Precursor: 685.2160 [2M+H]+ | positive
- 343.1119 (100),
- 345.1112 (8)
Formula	C18H18N2O3S
Rdbe	11
Instrument	Bruker timsTOF Pro 2
Collision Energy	20 eV
Ccs	249.4
